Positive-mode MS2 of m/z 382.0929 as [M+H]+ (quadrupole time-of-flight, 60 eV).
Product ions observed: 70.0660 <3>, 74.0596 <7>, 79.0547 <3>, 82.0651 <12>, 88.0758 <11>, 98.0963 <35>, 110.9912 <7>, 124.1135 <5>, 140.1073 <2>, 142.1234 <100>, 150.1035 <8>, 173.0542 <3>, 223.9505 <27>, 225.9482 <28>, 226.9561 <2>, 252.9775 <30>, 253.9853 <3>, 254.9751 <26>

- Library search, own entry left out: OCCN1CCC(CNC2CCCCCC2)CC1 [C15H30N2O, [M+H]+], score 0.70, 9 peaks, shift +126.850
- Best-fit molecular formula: C17H21BrFN3O
- Compound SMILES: OCCN1CCC(CNc2ccc3cc(Br)c(F)cc3n2)CC1
